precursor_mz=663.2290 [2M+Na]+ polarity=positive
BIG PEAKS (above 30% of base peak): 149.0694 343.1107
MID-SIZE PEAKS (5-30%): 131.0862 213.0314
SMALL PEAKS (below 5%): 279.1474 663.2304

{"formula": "C16H20N2O3S", "smiles": "CCCc1nc(CS(=O)(=O)C2CCCc3ccccc32)no1", "instrument": "Bruker timsTOF Pro 2", "collision_energy": "stepped 20/40/60 eV", "ccs": "248.5"}
